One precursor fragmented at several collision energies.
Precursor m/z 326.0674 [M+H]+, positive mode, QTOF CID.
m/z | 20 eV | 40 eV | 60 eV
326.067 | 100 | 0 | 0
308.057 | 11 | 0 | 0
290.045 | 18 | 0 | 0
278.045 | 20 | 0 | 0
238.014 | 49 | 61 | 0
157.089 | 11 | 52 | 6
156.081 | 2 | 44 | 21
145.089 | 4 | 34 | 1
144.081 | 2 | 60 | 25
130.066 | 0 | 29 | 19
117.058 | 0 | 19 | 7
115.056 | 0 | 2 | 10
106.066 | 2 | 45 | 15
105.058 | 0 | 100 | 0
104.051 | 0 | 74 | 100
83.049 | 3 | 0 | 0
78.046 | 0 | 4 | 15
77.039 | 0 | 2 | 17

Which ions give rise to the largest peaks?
308.057 C12H13F3NO3S+, 290.045 C12H11F3NO2S+, 278.045 C11H11F3NO2S+, 156.081 C11H10N+, 145.089 C10H11N+, 144.081 C10H10N+, 117.058 C8H7N+, 106.066 C7H8N+
Which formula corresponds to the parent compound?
C12H14F3NO4S
Translate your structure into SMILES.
O=S(=O)(c1ccccc1NCC1(CO)COC1)C(F)(F)F
